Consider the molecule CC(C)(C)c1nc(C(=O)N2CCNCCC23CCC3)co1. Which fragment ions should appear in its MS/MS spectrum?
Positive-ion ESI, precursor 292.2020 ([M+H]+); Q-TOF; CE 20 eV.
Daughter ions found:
195.1137,646;
212.1401,157;
224.1400,571;
292.2027,1000
